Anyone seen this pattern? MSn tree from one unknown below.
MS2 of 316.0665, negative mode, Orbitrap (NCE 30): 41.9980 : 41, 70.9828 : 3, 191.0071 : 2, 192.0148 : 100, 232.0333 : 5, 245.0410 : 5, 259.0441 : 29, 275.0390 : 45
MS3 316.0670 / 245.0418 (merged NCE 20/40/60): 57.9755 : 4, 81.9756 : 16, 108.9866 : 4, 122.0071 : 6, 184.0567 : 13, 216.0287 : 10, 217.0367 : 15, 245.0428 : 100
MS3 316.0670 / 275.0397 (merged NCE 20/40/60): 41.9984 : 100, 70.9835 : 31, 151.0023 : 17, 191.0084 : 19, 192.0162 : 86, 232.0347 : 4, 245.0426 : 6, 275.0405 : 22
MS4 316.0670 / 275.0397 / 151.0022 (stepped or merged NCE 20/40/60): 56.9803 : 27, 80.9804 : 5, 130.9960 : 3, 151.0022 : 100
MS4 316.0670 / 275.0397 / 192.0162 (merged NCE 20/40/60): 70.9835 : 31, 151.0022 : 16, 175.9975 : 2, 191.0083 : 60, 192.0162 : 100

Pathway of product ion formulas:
C14H11FN5OS-, minus C2H3N gives C12H8FN4OS-, minus C3H3N2O gives C9H5FN2S-
ADDUCT: [M-H]-
FORMULA: C14H12FN5OS
SMILES: CC(=NNc1nc(-c2ccc(F)cc2)cs1)c1nonc1C
NAME: N-[4-(4-Fluoro-phenyl)-3H-thiazol-2-ylidene]-N'-[1-(4-methyl-furazan-3-yl)-ethylidene]-hydrazine
